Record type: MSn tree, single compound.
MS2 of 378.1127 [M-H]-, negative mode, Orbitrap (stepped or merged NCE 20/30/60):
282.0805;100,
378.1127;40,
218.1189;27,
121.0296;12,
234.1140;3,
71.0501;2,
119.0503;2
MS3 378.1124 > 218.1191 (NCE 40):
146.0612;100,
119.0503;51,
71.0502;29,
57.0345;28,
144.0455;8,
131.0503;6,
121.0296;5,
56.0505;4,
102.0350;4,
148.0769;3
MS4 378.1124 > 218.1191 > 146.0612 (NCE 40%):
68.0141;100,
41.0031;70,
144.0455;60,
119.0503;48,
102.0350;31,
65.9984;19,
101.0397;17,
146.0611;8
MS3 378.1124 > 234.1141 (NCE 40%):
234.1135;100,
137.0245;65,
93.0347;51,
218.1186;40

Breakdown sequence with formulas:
C17H20N3O5S- -(C4H4N2O3S)-> C13H16NO2- -(C4H8O)-> C9H8NO-
Formula:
C17H21N3O5S
In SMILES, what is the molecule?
Cc1cc(NS(=O)(=O)c2cccc(C(=O)N3CCOCC(C)C3)c2)no1
